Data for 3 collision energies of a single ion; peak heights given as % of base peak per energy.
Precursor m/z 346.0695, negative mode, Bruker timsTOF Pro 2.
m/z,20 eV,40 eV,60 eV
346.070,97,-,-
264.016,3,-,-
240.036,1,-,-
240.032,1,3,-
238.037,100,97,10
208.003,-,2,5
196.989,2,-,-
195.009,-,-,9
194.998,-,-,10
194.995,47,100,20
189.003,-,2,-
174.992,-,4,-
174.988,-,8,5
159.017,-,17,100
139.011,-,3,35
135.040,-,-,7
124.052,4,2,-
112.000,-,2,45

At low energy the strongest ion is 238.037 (C8H8ClF3N3-), but at high energy 159.017 (C6H2F3N2-) outgrows it.
- Precursor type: [M-H]-
- Determine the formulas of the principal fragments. 238.037 C8H8ClF3N3-, 194.995 C6H3ClF3N2-, 159.017 C6H2F3N2-, 139.011 C6HF2N2-
- Molecular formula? C13H13ClF3N5O
- Assigned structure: O=C(Cn1cccn1)NCCNc1ncc(C(F)(F)F)cc1Cl
